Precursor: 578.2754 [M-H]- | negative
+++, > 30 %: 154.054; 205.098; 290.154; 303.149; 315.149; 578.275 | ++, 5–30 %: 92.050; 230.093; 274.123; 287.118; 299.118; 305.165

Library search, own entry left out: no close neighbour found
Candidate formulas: C29H43ClFN5O2S (+2.9 ppm), C34H37N5O4 (-3.2 ppm), C22H44ClF2N5O8 (-3.4 ppm); 168 CHNOPSFCl formulas within 5 ppm
From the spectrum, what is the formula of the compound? C34H37N5O4
Can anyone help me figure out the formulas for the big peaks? 230.093 C12H12N3O2-, 205.098 C11H13N2O2-, 154.054 C10H6N2-, 92.050 C6H6N-
Equivalents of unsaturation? 19
To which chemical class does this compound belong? Benzenoids > Benzene and substituted derivatives > Anilides
Deduced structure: Cc1c(NC(=O)c2ccc(C(C)(C)C)cc2)cccc1-c1cn(C)c(=O)c(Nc2ccc(C(=O)N3CCOCC3)cc2)n1
Which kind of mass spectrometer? Orbitrap ID-X, MSn scans merged into one pseudo-MS2
Collision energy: NCE 20/40/45/60 merged
